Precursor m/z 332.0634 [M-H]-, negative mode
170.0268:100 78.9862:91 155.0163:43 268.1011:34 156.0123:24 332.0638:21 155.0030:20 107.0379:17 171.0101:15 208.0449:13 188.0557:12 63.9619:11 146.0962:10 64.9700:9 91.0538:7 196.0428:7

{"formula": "C13H19NO5S2", "precursor_ion": "C13H18NO5S2-", "fragments": "170.0268 C7H8NO2S-, 155.0163 C7H7O2S-, 78.9862 CH3O2S-, 64.9700 HO2S-, 63.9619 O2S-", "smiles": "CS(=O)(=O)c1ccccc1S(=O)(=O)NC1CCCOCC1", "instrument": "Bruker timsTOF Pro 2", "collision_energy": "40 eV", "ccs": "168.6"}
